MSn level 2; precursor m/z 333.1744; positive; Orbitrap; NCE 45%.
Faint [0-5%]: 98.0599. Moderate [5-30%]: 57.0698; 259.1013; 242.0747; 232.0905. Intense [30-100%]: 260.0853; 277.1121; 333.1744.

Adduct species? [M+H]+. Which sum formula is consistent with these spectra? C17H24N4OS. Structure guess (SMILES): CCc1cc2c(N3CCC(C(=O)NC(C)(C)C)C3)ncnc2s1.
